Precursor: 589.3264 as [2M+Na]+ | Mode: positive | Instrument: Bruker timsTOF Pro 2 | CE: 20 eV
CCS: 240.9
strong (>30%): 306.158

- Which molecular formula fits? C17H21N3O
